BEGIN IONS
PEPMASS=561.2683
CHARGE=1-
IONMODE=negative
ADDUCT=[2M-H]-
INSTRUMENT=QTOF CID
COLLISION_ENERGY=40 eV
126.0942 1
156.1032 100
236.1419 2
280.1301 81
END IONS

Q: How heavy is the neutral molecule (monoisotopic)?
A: 281.1376
Q: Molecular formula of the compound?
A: C13H19N3O4
Q: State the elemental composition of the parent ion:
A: C26H37N6O8-
Q: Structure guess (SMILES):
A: CC(C(=O)Nc1ccn(CC(=O)O)n1)C1CCOCC1
